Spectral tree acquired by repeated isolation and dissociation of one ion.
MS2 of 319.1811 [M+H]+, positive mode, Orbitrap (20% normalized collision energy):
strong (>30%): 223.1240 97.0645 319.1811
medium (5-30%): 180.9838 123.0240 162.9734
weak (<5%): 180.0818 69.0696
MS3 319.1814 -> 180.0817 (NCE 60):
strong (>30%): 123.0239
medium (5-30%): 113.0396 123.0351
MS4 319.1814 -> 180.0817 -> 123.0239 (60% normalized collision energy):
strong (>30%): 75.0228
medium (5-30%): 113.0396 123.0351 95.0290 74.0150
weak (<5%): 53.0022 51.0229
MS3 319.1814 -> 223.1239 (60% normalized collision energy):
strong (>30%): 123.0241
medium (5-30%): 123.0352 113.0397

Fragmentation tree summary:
C18H24FN2O2+ -(C8H13NO)-> C10H11FNO+ -(C3H7N)-> C7H4FO+
C18H24FN2O2+ -(C6H8O)-> C12H16FN2O+
FORMULA: C18H23FN2O2
SMILES: CC1(C)CC1C(=O)N1CCCN(C(=O)c2ccc(F)cc2)CC1
